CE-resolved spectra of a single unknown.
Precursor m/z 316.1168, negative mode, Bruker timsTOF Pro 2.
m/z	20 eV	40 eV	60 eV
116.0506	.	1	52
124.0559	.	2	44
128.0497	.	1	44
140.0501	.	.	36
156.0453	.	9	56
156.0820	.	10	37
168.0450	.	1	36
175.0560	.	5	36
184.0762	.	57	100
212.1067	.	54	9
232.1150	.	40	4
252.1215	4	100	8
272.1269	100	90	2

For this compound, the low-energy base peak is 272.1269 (C14H17F3NO-) and the high-energy base peak is 184.0762 (C12H10NO-).
Q: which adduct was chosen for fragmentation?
[M-H]-
Annotate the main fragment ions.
272.1269 C14H17F3NO-, 212.1067 C14H14NO-, 184.0762 C12H10NO-, 156.0820 C11H10N-, 116.0506 C8H6N-
MolecularFormula:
C15H18F3NO3
So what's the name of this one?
5-{[9-(trifluoromethyl)-6-azaspiro[3.5]nonan-6-yl]methyl}furan-2-carboxylic acid
Output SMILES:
O=C(O)c1ccc(CN2CCC(C(F)(F)F)C3(CCC3)C2)o1
